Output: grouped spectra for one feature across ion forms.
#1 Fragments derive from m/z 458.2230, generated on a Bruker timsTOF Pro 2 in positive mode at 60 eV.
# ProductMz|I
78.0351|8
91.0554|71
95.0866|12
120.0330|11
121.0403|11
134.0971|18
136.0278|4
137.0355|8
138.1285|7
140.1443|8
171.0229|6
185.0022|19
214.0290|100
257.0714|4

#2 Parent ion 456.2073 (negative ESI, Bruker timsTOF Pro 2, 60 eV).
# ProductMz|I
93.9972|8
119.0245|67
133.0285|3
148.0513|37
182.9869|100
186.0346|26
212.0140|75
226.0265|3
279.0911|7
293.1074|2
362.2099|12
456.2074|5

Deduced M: 457.2157 from 458.2230 as [M+H]+, 457.2146 from 456.2073 as [M-H]-.
From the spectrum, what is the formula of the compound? C23H31N5O3S. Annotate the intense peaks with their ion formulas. from the [M+H]+ precursor, 185.0022 C6H5N2O3S+; 134.0971 C9H12N+; 121.0403 C6H5N2O+; 95.0866 C7H11+; 91.0554 C7H7+. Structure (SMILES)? C(c1ccccc1)N1CCN(C(=O)Nc2ccc(S(=O)(=O)NC)cn2)CC12CCCCC2.
